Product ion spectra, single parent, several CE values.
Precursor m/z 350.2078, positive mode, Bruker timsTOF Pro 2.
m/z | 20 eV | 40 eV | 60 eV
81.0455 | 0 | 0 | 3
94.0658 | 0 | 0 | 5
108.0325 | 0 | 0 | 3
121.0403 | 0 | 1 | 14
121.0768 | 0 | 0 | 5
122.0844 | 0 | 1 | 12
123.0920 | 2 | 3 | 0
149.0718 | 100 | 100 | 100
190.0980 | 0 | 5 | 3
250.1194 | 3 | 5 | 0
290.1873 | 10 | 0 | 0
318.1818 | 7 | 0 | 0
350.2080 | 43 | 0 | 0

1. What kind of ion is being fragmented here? [M+H]+
2. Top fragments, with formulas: 149.0718 C8H9N2O+; 122.0844 C7H10N2+; 121.0403 C6H5N2O+
3. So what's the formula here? C18H27N3O4
4. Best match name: methyl 3-ethoxy-2,2-dimethyl-1-{4H,5H,6H,7H-pyrazolo[1,5-a]pyridine-3-amido}cyclobutane-1-carboxylate
5. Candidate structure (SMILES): CCOC1CC(NC(=O)c2cnn3c2CCCC3)(C(=O)OC)C1(C)C
